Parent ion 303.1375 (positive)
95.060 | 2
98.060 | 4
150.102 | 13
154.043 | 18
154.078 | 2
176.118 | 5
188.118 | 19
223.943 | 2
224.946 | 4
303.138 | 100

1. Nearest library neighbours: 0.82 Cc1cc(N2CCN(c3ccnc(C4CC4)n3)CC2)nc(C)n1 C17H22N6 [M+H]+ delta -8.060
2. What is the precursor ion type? [M+H]+
3. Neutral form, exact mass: 302.1314
4. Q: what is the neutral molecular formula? C14H18N6S
5. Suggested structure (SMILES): Cc1cc(NC2CN(c3nnc(C)s3)C2)nc(C2CC2)n1
6. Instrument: Orbitrap ID-X
7. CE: 20% (normalized)
